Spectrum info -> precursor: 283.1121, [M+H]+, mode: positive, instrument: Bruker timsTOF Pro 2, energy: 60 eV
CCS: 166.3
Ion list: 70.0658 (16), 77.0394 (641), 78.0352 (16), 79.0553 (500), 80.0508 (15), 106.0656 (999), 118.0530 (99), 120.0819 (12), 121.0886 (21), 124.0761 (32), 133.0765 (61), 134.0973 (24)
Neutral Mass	282.1038
Precursor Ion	C13H19N2O3S+
Fragments	133.0765 C8H9N2+, 118.0530 C7H6N2+, 106.0656 C7H8N+, 77.0394 C6H5+
Formula	C13H18N2O3S
Rdbe	6
Groups	amide; pyridine
Smiles	CCc1ccnc(C(=O)NC2CCCS(=O)(=O)C2)c1
